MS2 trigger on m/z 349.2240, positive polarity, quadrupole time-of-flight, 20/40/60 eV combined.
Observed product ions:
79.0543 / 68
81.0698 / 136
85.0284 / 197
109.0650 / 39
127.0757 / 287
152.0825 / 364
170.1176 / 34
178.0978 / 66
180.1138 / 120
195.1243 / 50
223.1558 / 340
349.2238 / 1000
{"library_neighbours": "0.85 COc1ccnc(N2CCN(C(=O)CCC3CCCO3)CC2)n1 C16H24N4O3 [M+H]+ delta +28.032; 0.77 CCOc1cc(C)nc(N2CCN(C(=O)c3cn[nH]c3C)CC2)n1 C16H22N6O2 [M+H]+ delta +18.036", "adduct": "[M+H]+", "formula": "C18H28N4O3", "fragments": "223.1558 C11H19N4O+, 152.0825 C7H10N3O+, 127.0757 C7H11O2+", "groups": "amide, piperazine, pyrimidine", "smiles": "O1CCCC1CCC(=O)N1CCN(c2nc(C)cc(OCC)n2)CC1"}
